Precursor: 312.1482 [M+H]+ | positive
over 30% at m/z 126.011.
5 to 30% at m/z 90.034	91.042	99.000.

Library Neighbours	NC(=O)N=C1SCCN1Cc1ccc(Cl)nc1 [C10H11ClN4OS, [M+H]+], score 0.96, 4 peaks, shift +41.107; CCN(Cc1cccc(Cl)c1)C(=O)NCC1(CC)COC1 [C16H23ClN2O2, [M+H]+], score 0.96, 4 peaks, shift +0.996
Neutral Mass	311.1401
Formula	C15H22ClN3O2
Smiles	O=C(NCCCC1CCCCO1)NCc1ccc(Cl)cn1
Instrument	Bruker timsTOF Pro 2
Collision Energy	60 eV
Ccs	173.1
